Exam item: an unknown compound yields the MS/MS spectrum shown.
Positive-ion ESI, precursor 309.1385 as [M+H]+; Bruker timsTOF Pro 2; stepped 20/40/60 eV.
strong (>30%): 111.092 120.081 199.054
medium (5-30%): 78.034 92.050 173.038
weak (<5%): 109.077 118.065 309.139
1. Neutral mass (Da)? 308.1307
2. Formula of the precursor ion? C14H21N4O2S+
3. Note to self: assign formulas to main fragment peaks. 199.054 C8H11N2O2S+, 120.081 C8H10N+, 111.092 C6H11N2+, 92.050 C6H6N+, 78.034 C5H4N+
4. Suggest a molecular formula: C14H20N4O2S
5. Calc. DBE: 7
6. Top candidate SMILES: C(CC)(NS(=O)(=O)c1c(C)nn(C)c1C)c1ccccn1
